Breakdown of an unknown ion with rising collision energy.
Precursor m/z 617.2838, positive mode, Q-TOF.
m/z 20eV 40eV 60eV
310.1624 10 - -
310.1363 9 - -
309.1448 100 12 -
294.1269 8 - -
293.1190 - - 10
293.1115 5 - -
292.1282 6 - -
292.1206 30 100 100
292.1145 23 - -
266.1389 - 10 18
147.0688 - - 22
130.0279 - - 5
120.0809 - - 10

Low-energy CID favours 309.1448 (C16H17N6O+), whereas high-energy CID favours 292.1206 (C16H14N5O+).
{"adduct": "[2M+H]+", "fragments": "309.1448 C16H17N6O+; 292.1206 C16H14N5O+; 266.1389 C15H16N5+", "formula": "C16H16N6O", "name": "4-[4-(3-cyanopyrazin-2-yl)piperazin-1-yl]benzamide", "smiles": "N#Cc1nccnc1N1CCN(c2ccc(C(N)=O)cc2)CC1"}
